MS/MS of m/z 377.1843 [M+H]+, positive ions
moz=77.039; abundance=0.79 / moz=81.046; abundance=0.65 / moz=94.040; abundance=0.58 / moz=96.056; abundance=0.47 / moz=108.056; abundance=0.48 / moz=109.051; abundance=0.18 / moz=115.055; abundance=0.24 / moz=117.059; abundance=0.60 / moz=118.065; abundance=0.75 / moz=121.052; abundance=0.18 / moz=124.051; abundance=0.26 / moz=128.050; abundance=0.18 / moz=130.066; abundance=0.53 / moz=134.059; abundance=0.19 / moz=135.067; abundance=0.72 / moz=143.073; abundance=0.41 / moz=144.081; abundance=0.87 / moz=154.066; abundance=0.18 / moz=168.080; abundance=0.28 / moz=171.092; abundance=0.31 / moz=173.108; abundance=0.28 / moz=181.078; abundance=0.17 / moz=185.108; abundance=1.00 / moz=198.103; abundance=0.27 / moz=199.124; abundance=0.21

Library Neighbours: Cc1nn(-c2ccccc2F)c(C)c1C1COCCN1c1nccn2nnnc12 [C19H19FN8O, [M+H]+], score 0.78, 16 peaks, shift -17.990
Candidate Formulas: C19H20N8O (+2.7 ppm), C20H34Cl2S (+3.2 ppm), C15H25F5N2O3 (-4.0 ppm), C17H30Cl2N4O (-7.0 ppm), C12H27ClF2N6O3 (-8.2 ppm); 80 CHNOPSFCl formulas within 10 ppm
Formula: C19H20N8O
Groups: benzene ring; morpholine; pyrazole
Smiles: Cc1nn(-c2ccccc2)c(C)c1C1COCCN1c1nccn2nnnc12
Instrument: Bruker timsTOF Pro 2
Collision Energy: 60 eV
Ccs: 188.7
